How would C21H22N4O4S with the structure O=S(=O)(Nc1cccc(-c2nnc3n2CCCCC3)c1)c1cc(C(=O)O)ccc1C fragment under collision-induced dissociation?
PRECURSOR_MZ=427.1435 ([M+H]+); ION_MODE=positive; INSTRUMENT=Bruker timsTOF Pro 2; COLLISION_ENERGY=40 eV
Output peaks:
(201.1266 2) / (228.1377 100) / (317.1763 13) / (345.1716 8) / (409.1328 10) C21H21N4O3S+ / (427.1441 17) C21H23N4O4S+
CCS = 196.0
